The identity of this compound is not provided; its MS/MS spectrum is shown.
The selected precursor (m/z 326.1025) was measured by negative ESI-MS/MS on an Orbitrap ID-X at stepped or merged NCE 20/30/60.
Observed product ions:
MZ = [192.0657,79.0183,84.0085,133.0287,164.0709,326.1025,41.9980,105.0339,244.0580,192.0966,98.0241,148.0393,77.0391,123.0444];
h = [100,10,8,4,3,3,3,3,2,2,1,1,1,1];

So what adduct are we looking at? [M-H]-. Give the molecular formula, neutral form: C18H17NO5. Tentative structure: COc1cccc(C(=O)NCC(O)c2ccc(-c3ccco3)o2)c1.
